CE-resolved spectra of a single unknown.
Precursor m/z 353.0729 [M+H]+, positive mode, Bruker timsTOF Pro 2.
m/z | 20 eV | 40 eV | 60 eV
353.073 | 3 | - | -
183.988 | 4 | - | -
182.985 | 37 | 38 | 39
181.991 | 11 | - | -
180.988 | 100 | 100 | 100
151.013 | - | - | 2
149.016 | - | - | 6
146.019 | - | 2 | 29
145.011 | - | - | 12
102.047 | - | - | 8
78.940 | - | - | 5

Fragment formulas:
180.988 C9H6ClS+; 146.019 C9H6S+; 145.011 C9H5S+
Formula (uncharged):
C16H17ClN2O3S
Q: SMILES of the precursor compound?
COC(=O)CC1C(=O)NCCN1Cc1sc2ccccc2c1Cl
What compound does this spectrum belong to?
methyl 2-{1-[(3-chloro-1-benzothiophen-2-yl)methyl]-3-oxopiperazin-2-yl}acetate
